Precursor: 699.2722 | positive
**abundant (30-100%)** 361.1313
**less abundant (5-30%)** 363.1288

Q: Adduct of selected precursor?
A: [2M+Na]+
Q: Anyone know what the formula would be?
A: C15H22N4O3S
Q: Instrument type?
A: Bruker timsTOF Pro 2
Q: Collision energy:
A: 20 eV
Q: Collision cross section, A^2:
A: 250.5
